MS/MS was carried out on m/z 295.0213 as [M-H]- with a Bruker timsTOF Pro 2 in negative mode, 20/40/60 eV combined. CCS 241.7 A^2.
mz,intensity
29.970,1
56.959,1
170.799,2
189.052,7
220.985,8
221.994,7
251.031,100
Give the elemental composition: C12H12N2O3S2. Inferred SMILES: CCC(NC(=O)c1ccc(C(=O)O)s1)c1nccs1. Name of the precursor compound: 5-{[1-(1,3-thiazol-2-yl)propyl]carbamoyl}thiophene-2-carboxylic acid.
